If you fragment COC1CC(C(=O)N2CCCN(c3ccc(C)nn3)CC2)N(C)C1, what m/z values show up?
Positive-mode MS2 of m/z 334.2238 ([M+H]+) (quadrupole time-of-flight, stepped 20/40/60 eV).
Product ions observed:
m/z (Th) | int
:--- | :---
67.042 | 6
80.050 | 2
82.066 | 100
114.092 | 99
193.145 | 10
334.224 | 74
CCS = 172.9
